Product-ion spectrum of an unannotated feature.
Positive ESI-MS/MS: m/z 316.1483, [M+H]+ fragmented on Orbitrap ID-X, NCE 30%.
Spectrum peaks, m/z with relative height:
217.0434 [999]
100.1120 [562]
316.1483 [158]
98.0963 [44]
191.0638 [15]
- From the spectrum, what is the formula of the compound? C17H21N3OS
- Best-matching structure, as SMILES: Cc1ccc(-c2nsc(C(=O)N3CCCC(C)C3)c2N)cc1
